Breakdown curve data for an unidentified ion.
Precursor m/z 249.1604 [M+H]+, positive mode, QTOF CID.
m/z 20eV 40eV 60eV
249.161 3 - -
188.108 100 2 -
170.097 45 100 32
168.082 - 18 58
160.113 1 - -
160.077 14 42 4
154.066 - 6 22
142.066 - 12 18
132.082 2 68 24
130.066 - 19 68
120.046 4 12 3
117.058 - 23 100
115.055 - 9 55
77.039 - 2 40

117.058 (C8H7N+) becomes the base peak at high energy, while 188.108 (C12H14NO+) holds that role at low energy.
Fragments	188.108 C12H14NO+; 170.097 C12H12N+; 168.082 C12H10N+; 160.077 C10H10NO+; 154.066 C11H8N+; 142.066 C10H8N+; 132.082 C9H10N+; 130.066 C9H8N+
Formula	C14H20N2O2
Smiles	O=C(NCCO)c1ccccc1NCC1CCC1
